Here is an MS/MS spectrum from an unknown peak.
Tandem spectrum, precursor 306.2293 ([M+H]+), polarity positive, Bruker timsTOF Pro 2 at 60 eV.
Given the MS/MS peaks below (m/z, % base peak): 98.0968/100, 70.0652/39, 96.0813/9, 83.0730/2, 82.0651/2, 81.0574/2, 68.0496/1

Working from [M+H]+: M = 306.2293 - 1.0073 = 305.2220 Da.
Only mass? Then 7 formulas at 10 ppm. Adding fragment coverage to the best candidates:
C16H27N5O +1.5 ppm, 100%
C13H28FN5O2 -2.2 ppm, 100%
C14H32N3O2P -3.9 ppm, 100%
C13H31N5OS -9.5 ppm, 100%
Coverage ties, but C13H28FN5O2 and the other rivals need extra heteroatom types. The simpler C16H27N5O is right (+1.5 ppm; RDBE 6).
Here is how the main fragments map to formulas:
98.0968 C6H12N+, loss of C10H16N4O
96.0813 C6H10N+, loss of C10H18N4O
70.0652 C4H8N+, loss of C12H20N4O
Interpreted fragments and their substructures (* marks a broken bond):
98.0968 *C1CCCN(C)C1
96.0813 *C1CCCN(C)C1
Pretty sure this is 1-(1-ethyl-1H-imidazole-2-carbonyl)-4-(1-methylpiperidin-3-yl)piperazine, C16H27N5O, SMILES CCn1ccnc1C(=O)N1CCN(C2CCCN(C)C2)CC1.
